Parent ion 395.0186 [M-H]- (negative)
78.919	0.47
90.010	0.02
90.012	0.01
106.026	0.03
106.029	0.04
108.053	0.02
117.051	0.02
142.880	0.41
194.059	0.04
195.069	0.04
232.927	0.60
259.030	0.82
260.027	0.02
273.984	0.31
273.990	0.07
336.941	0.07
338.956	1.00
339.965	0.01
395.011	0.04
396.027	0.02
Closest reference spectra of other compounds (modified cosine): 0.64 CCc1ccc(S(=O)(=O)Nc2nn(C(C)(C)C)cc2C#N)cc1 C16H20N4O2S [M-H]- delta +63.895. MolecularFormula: C15H17BrN4O2S. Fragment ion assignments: 106.026 C4H2N4-, 78.919 Br-. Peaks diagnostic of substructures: 78.919 = bromide. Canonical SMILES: Cc1ccc(S(=O)(=O)Nc2nn(C(C)(C)C)cc2C#N)c(Br)c1. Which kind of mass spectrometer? Bruker timsTOF Pro 2. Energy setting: 40 eV. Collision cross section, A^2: 182.2.
